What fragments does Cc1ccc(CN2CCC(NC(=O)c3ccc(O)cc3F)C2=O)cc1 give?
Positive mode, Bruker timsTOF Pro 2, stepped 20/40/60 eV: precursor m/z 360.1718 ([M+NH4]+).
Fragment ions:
tall (above 30% of base peak): [144.045 [C9H6NO+] 360.171 188.131 [C12H16N2+] 172.040]
medium (5-30%): [89.039 [C7H5+] 187.123 [C12H15N2+] 132.069 117.034 [C8H5O+] 342.161]
short (below 5%): [159.092 162.056 131.061]
CCS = 184.2
